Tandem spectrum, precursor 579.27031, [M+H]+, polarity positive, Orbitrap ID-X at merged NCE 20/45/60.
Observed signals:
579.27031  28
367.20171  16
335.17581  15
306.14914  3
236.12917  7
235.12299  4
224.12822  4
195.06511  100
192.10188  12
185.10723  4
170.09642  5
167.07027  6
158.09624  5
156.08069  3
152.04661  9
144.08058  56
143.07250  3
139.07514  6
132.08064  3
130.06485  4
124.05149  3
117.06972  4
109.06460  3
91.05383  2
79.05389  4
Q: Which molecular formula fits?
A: C32H38N2O8
Q: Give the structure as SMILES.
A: COC(=O)C1C2CC3c4[nH]c5ccccc5c4CCN3CC2CC(OC(=O)c2cc(OC)c(OC)c(OC)c2)C1OC
Q: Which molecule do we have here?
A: Deserpidine
